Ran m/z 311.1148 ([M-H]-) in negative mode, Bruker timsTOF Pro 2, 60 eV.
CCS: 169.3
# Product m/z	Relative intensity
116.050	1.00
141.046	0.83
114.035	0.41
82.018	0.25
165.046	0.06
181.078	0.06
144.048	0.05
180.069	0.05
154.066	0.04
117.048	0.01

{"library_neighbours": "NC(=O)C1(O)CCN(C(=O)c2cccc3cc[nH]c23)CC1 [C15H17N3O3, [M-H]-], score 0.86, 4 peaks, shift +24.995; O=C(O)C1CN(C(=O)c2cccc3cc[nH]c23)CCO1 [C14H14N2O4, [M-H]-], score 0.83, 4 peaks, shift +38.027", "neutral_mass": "312.1222", "formula": "C16H16N4O3", "name": "N-[(3S,4S)-4-(1H-pyrazol-4-yloxy)oxolan-3-yl]-1H-indole-7-carboxamide", "smiles": "O=C(NC1COCC1Oc1cn[nH]c1)c1cccc2cc[nH]c12"}
